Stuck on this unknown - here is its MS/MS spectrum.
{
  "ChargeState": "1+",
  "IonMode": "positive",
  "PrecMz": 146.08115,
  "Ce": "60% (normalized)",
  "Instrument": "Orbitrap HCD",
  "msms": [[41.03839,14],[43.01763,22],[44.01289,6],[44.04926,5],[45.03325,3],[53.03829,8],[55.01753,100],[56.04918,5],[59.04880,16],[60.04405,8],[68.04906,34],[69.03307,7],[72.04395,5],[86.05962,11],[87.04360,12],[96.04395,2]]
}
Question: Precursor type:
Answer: [M+H]+
Question: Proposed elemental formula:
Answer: C6H11NO3
Question: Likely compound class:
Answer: Organic acids and derivatives > Carboxylic acids and derivatives > Amino acids, peptides, and analogues
Question: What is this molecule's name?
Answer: Methyl aminolevulinate
Question: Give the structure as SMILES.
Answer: COC(=O)CCC(=O)CN
